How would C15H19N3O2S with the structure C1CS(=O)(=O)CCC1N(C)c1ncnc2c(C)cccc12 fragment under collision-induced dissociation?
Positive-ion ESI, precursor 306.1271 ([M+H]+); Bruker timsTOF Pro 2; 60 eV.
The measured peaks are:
{"mzs": [174.1029,145.0765,132.0697,143.0606,157.0710,118.0646,172.0873,91.0551,116.0500,159.0794,142.0531,131.0617],
 "intensities": [100,47,35,33,31,27,25,22,22,18,16,16],
 "ann": ["C10H12N3+","C9H9N2+","","C9H7N2+","","","C10H10N3+","","","","C9H6N2+","C8H7N2+"]}
Collision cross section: 174.7
